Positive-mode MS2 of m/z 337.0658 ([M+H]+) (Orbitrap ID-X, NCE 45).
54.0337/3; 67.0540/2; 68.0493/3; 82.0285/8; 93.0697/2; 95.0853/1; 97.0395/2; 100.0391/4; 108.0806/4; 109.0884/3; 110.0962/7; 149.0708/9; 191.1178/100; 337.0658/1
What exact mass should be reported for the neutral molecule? 336.0586
State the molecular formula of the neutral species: C14H17BrN4O
Label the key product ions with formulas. 191.1178 C11H15N2O+; 149.0708 C8H9N2O+; 82.0285 C4H4NO+
Structural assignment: Brc1cnn(C2CC3CCC(C2)N3Cc2cocn2)c1
